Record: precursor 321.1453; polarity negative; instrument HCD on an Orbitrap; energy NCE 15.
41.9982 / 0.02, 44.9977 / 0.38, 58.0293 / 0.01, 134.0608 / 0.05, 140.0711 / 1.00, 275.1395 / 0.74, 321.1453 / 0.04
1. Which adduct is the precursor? [M+HCOO]-
2. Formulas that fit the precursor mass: C13H22F2N2S (-0.3 ppm), C15H20N2O3 (-1.1 ppm), C10H20F4N2O2 (+3.6 ppm); 7 CHNOPSFCl formulas within 5 ppm
3. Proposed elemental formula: C15H20N2O3
4. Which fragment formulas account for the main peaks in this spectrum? 275.1395 C15H19N2O3-; 140.0711 C7H10NO2-; 134.0608 C8H8NO-
5. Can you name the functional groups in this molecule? alcohol, urea, benzene ring
6. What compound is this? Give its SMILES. O=C(NCCC1(O)CCC1)Nc1cccc2c1CCO2
